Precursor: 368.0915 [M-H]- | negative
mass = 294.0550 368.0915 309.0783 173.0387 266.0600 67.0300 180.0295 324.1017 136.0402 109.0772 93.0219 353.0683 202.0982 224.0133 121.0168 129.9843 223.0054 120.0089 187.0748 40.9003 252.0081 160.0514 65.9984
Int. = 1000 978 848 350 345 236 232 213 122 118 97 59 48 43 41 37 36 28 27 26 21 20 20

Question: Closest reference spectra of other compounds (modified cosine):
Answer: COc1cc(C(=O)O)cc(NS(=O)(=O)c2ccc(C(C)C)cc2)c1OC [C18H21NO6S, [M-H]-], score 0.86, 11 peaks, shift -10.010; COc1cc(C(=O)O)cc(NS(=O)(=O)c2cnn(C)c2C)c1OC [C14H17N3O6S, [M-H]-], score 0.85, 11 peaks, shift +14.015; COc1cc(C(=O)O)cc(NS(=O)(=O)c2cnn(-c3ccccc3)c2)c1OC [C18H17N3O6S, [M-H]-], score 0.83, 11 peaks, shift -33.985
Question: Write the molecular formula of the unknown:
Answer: C15H19N3O6S
Question: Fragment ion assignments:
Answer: 294.0550 C12H12N3O4S-; 266.0600 C11H12N3O3S-; 173.0387 C6H9N2O2S-
Question: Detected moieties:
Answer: carboxylic acid; methoxy; aniline nitrogen; sulfonamide; benzene ring; pyrazole
Question: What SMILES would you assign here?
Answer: CC(C)n1cc(S(=O)(=O)Nc2cc(C(=O)O)cc(OC)c2OC)cn1
Question: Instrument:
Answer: Orbitrap ID-X, MSn scans merged into one pseudo-MS2
Question: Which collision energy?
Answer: NCE 20/30/40/60 merged
